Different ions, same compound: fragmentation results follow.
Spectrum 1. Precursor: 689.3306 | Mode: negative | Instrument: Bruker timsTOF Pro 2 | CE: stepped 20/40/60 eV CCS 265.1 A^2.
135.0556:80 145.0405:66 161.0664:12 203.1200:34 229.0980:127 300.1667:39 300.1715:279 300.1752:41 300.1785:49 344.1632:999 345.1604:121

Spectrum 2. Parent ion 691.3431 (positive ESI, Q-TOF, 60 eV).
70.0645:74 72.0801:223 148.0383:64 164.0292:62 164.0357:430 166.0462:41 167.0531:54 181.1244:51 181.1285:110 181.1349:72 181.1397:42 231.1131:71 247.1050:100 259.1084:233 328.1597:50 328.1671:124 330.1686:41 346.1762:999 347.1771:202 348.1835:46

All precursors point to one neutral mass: 345.1689 from 689.3306 as [2M-H]-, 345.1679 from 691.3431 as [2M+H]+.
FORMULA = C18H23N3O4
FRAGMENTS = from the [2M-H]- precursor, 344.1632 C18H22N3O4-; 300.1715 C17H22N3O2-; 229.0980 C13H13N2O2-; 145.0405 C8H5N2O-; 135.0556 C7H7N2O-
SMILES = Cc1ncc(C(=O)O)cc1C(=O)N1CCC(C(=O)N2CCCC2)CC1
